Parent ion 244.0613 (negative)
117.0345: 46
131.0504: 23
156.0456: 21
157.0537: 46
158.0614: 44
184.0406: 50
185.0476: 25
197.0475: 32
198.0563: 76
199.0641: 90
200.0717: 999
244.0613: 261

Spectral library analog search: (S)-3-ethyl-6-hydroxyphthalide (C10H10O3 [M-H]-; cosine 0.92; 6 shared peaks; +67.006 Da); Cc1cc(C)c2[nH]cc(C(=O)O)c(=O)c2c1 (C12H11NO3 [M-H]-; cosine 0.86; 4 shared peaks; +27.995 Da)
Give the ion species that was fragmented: [M-H]-
Candidate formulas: C13H11NO4 (-0.9 ppm), C7H17Cl2N3O2 (-4.9 ppm), C14H7N5 (-6.4 ppm), C11H16FNS2 (-9.2 ppm); 17 CHNOPSFCl formulas within 10 ppm
Chemical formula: C13H11NO4
Identify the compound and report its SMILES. Cc1[nH]c(=O)c(C(=O)O)cc1-c1ccc(O)cc1
MS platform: Bruker timsTOF Pro 2
Which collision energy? stepped 20/40/60 eV
CCS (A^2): 156.3
